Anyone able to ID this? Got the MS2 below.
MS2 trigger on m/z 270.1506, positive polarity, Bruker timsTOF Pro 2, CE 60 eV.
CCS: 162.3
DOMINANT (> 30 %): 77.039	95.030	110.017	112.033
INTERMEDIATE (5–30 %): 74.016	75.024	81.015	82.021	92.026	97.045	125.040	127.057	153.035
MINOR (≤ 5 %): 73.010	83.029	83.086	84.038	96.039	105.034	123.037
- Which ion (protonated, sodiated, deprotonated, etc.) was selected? [M+H]+
- What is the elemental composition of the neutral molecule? C14H20FNO3
- Which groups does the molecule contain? amide, alcohol, methoxy, benzene ring, aryl fluoride
- Output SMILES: COc1cc(C(=O)NC(C)(C)C(C)(C)O)ccc1F
